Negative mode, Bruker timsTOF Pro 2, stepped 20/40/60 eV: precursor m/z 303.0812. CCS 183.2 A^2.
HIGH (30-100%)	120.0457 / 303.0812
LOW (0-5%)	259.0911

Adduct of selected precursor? [M-H]-
What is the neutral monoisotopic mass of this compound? 304.0882
Possible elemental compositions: C9H15F3N2O6 (+0.8 ppm), C15H16N2O3S (+1.0 ppm), C9H17N6O2PS (+4.4 ppm), C12H14F2N2O5 (+4.6 ppm), C17H17ClO3 (+6.1 ppm); 60 CHNOPSFCl formulas within 10 ppm
Neutral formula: C15H16N2O3S
Main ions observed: 120.0457 C7H6NO-
Index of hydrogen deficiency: 9
Candidate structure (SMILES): CCC(NC(=O)c1cccc(C(=O)O)c1)c1ncc(C)s1
